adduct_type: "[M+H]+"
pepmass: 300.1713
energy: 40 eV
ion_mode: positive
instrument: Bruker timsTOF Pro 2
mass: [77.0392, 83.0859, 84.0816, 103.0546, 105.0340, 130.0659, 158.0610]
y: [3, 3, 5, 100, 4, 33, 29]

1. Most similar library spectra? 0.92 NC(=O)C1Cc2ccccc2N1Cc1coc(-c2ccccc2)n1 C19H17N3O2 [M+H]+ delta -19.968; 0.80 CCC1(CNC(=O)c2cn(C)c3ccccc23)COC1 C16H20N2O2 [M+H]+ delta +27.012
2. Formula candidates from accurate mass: C17H21N3O2 (+2.2 ppm), C16H26ClNO2 (-4.0 ppm), C11H26ClN3O4 (+9.5 ppm); 22 CHNOPSFCl formulas within 10 ppm
3. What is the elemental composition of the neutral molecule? C17H21N3O2
4. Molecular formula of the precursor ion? C17H22N3O2+
5. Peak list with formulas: 158.0610 C10H8NO+, 130.0659 C9H8N+, 84.0816 C5H10N+, 83.0859 C6H11+
6. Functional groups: urea, benzene ring
7. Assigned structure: CC(C)C1CCN1C(=O)NCc1coc(-c2ccccc2)n1
